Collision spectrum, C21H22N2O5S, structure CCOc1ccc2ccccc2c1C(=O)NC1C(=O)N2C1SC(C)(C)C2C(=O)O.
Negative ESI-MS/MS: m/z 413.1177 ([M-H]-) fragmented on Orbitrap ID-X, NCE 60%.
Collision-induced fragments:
+++ [above 30% of base peak]: m/z 72.9987 [C2H3NS-]
++ [5-30%]: m/z 99.9858 [C3H2NOS-] / 143.0498 / 182.0605 [C12H8NO-] / 226.0326 / 243.0346
+ [below 5%]: m/z 168.0449 [C11H6NO-] / 186.0558 [C11H8NO2-]
